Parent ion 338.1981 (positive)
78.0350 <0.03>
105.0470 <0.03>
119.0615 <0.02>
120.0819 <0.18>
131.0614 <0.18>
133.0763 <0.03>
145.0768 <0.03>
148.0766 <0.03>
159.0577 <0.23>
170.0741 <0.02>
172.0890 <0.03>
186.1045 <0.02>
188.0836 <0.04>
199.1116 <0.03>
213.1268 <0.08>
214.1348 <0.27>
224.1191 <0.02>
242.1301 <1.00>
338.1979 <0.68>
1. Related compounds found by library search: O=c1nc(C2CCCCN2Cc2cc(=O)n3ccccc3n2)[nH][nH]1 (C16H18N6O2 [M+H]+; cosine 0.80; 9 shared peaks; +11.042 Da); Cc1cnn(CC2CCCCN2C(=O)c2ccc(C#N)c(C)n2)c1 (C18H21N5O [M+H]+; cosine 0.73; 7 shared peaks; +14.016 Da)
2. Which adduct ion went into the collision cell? [M+H]+
3. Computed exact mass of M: 337.1903
4. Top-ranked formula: C19H23N5O
5. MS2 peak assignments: 242.1301 C14H16N3O+; 214.1348 C13H16N3+; 159.0577 C9H7N2O+
6. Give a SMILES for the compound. c1(=O)cc(CN2CCCC2Cn2nc(C)cc2C)nc2ccccn12
7. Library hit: 2-({2-[(3,5-dimethyl-1H-pyrazol-1-yl)methyl]pyrrolidin-1-yl}methyl)-4H-pyrido[1,2-a]pyrimidin-4-one
8. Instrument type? Bruker timsTOF Pro 2
9. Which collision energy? stepped 20/40/60 eV
10. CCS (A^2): 179.4
